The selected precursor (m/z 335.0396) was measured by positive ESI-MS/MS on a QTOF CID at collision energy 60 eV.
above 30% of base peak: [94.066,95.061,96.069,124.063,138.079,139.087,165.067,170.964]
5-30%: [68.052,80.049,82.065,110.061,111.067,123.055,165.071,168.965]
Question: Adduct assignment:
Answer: [M+H]+
Question: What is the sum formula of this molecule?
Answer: C15H15BrN2O2
Question: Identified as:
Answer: 2-(2-bromophenyl)-N-(1,4-dimethyl-6-oxo-1,6-dihydropyridin-3-yl)acetamide
Question: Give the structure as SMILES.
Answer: Cc1cc(=O)n(C)cc1NC(=O)Cc1ccccc1Br
